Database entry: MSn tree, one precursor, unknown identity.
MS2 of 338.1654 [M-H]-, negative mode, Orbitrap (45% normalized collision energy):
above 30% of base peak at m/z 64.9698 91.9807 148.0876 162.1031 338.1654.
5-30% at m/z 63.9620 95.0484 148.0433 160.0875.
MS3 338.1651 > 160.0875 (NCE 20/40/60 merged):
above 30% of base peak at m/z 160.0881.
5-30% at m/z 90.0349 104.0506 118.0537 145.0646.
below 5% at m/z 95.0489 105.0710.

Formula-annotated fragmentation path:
C15H24N5O2S- -(C6H14N2O2S)-> C9H10N3-
Q: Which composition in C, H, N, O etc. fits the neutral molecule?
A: C15H25N5O2S
Q: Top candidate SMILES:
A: Cc1nc(C2CN(S(=O)(=O)N3CCCCC3)CC2C2CC2)n[nH]1
